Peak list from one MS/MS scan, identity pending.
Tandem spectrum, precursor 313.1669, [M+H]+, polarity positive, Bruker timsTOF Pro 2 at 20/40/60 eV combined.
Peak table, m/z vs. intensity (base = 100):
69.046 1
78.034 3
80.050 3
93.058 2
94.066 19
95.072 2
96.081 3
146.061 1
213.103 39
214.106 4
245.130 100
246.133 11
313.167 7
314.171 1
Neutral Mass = 312.1586
Formula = C17H20N4O2
Groups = methoxy, tertiary amine, nitrile, benzene ring, pyrrolidine, imidazole
Smiles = COC1CC(c2ncc[nH]2)N(CCOc2ccc(C#N)cc2)C1
